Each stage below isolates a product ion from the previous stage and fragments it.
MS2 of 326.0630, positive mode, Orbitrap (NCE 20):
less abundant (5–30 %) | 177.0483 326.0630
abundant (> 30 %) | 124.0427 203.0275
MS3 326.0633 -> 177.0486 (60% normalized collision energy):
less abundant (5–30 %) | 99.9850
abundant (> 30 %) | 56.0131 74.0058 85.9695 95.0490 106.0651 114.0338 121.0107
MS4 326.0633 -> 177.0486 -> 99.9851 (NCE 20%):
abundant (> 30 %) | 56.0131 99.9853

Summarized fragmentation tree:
C13H16N3O3S2+ -(C4H7NO3S)-> C9H9N2S+
1. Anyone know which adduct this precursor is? [M+H]+
2. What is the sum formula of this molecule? C13H15N3O3S2
3. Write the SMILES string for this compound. CS(=O)(=O)CCNC(=O)Nc1cc(-c2ccccc2)ns1
